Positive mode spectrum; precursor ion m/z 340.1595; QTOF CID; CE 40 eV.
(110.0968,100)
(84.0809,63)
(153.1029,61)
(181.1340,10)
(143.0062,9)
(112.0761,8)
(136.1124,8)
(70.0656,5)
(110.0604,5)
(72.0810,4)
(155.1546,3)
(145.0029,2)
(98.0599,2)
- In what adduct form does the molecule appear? [M+H]+
- Monoisotopic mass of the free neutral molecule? 339.1514
- Candidate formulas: C15H28ClFNO2P (-2.4 ppm), C17H23ClFN3O (+2.5 ppm), C18H26FNS2 (+9.3 ppm); 43 CHNOPSFCl formulas within 10 ppm
- Suggest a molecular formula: C17H23ClFN3O
- Annotated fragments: 181.1340 C10H17N2O+; 153.1029 C8H13N2O+; 143.0062 C7H5ClF+; 110.0968 C7H12N+; 84.0809 C5H10N+
- Groups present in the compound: tertiary amine; urea; benzene ring; piperidine; pyrrolidine; aryl fluoride; aryl chloride
- What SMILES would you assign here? O=C(NCc1ccc(Cl)cc1F)N1CCC(N2CCCC2)CC1
- Compound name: N-[(4-chloro-2-fluorophenyl)methyl]-4-(pyrrolidin-1-yl)piperidine-1-carboxamide
